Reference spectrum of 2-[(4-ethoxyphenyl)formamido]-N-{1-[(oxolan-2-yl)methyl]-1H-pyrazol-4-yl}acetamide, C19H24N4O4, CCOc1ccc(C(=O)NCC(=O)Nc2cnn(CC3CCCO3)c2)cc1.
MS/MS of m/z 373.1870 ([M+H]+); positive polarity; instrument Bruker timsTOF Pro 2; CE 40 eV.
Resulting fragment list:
strong [> 30 %]: 149.060 [C9H9O2+], 121.029 [C7H5O2+]
medium [5–30 %]: 168.114 [C8H14N3O+], 93.034 [C6H5O+]
